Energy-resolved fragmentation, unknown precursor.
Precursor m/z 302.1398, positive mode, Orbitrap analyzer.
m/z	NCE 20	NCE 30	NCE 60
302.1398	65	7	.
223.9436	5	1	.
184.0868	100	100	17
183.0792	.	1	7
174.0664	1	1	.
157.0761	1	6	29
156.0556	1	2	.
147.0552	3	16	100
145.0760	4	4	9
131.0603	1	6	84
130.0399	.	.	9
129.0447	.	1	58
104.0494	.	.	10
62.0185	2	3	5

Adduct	[M+H]+
Fragments	184.0868 C11H10N3+, 157.0761 C10H9N2+, 131.0603 C8H7N2+, 129.0447 C8H5N2+
Formula	C18H15N5
Smiles	n1c(N2CC(n3cnc4ccccc43)C2)cnc2ccccc12
